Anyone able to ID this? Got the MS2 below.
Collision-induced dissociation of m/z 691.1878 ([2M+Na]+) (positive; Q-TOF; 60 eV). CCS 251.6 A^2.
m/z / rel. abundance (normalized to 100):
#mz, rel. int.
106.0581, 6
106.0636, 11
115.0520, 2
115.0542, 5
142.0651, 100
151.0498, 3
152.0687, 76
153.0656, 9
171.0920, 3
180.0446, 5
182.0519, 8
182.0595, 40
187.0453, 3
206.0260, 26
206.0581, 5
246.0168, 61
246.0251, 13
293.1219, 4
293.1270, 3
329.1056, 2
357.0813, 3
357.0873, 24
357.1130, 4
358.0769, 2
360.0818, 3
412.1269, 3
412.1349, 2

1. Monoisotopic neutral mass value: 334.0987
2. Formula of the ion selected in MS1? C32H36N4NaO8S2+
3. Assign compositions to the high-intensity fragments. 152.0687 C6H11NNaO2+, 142.0651 C10H8N+, 106.0636 C5H9NNa+
4. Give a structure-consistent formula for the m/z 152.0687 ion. C6H11NNaO2+
5. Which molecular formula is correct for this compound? C16H18N2O4S
6. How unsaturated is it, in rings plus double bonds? 9
7. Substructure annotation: carboxylic acid; sulfonamide; benzene ring; pyridine; piperidine
8. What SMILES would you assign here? O=C(O)C1CCCCN1S(=O)(=O)Cc1cccc2cccnc12
9. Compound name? 1-[(quinolin-8-yl)methanesulfonyl]piperidine-2-carboxylic acid
